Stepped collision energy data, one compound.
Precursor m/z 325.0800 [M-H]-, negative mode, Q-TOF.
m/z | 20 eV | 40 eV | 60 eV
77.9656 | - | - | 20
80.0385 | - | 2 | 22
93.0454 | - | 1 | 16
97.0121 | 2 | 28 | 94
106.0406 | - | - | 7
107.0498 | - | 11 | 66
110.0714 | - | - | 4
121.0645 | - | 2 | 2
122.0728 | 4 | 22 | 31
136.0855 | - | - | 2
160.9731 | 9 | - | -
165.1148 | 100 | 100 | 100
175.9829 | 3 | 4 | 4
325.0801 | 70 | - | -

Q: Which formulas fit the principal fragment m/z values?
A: 165.1148 C8H13N4-, 122.0728 C6H8N3-, 97.0121 C5H5S-, 93.0454 C5H5N2-, 80.0385 C4H4N2-, 77.9656 NO2S-
Q: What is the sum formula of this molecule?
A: C13H18N4O2S2
Q: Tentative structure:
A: Cc1ccc(S(=O)(=O)N2CCN(C)C(c3ncc[nH]3)C2)s1
